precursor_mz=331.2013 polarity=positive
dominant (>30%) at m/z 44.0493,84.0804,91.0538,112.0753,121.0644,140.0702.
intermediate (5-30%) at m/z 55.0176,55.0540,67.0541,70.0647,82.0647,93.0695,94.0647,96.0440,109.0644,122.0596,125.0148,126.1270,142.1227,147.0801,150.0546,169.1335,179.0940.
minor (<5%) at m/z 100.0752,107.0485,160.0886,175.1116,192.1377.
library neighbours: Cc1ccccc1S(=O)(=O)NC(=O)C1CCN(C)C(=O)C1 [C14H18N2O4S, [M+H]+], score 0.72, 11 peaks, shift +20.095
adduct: [M+H]+
neutral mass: 330.1943
formula: C19H26N2O3
diagnostic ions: 91.0538 = benzyl/tropylium, 84.0804 = tetrahydropyridinium (piperidine type)
smiles: COc1ccccc1CC1CCCN1C(=O)C1CCN(C)C(=O)C1
instrument: Orbitrap ID-X
collision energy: NCE 60
